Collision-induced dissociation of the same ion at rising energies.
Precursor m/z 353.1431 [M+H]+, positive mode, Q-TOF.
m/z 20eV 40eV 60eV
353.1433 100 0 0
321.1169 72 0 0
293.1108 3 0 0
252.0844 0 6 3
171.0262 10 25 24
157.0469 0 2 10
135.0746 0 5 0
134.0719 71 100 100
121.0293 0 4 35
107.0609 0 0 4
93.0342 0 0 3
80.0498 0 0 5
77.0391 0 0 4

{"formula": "C16H18F2N4O3", "smiles": "n1c(COC)nc2n1CC(NC(=O)c1ccc(OC(F)F)cc1)CC2"}
